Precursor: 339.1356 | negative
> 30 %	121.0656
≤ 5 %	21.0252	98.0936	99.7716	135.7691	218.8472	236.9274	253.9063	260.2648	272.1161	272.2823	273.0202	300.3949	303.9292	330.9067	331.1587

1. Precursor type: [M-H]-
2. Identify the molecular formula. C19H20N2O4
3. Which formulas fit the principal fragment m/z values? 121.0656 C8H9O-
4. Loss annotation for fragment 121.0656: C11H10N2O3
5. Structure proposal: Cc1cccc(OCCC(=O)Nc2ccc3c(c2)oc(=O)n3C)c1C
6. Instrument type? Bruker timsTOF Pro 2
7. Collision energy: stepped 20/40/60 eV
8. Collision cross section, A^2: 201.0
